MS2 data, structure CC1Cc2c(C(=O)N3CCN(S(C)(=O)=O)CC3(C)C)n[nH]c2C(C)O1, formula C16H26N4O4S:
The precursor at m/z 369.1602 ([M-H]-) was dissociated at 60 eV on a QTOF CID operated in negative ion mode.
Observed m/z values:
**intense, >30%** 107.0618 [C6H7N2-]
**moderate, 5-30%** 93.9966 [CH4NO2S-] 151.0875 [C8H11N2O-] 176.0833 [C9H10N3O-] 220.1097 [C11H14N3O2-]
**faint, <5%** 78.9729 [HNO2S-] 78.9859 [CH3O2S-] 80.0507 [C5H6N-]
Ion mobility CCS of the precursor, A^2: 193.6
